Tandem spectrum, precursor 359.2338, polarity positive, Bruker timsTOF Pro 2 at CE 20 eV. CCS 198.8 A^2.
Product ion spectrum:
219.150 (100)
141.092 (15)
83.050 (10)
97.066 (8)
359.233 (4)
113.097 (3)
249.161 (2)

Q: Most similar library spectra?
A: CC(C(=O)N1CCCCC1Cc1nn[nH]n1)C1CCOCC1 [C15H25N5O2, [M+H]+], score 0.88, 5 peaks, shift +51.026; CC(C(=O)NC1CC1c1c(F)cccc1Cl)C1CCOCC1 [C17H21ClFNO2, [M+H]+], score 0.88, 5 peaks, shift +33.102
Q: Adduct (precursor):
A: [M+H]+
Q: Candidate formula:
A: C21H30N2O3
Q: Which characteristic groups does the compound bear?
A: amide, benzene ring
Q: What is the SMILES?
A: O1CCC(C(C)C(=O)Nc2cccc(NC(=O)C3CCCCC3)c2)CC1
